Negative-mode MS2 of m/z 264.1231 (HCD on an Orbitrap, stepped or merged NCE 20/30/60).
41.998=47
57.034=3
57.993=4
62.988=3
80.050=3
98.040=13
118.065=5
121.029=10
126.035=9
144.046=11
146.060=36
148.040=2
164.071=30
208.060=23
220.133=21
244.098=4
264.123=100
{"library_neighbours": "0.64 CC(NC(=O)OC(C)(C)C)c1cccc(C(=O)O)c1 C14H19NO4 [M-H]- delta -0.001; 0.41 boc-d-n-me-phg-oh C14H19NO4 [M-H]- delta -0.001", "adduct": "[M-H]-", "formula": "C14H19NO4", "fragments": "220.133 C13H18NO2-, 208.060 C10H10NO4-, 164.071 C9H10NO2-, 146.060 C9H8NO-, 121.029 C7H5O2-, 118.065 C8H8N-, 57.993 CNO2-, 41.998 CNO-", "smiles": "CC(NC(=O)OC(C)(C)C)c1ccc(C(=O)O)cc1"}
